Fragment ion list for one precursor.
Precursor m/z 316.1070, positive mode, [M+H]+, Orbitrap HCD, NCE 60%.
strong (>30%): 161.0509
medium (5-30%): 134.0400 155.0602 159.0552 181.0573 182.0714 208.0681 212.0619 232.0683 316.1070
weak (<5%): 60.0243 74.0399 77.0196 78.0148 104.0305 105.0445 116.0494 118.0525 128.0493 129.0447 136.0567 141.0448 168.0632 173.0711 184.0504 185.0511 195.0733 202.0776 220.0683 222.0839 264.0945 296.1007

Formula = C14H13F4N3O
Smiles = c1cccc2nc(C(F)F)nc(N3CCOC(C(F)F)C3)c12
